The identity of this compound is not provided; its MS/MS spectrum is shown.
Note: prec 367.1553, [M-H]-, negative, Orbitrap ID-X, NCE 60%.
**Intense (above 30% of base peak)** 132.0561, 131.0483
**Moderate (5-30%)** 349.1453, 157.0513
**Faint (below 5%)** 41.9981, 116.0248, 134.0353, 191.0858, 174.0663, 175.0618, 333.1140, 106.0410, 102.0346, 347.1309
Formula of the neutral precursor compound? C23H20N4O
SMILES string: Cc1nc2nccc(C(=O)N3CCc4ccccc4C3c3ccccc3)c2[nH]1
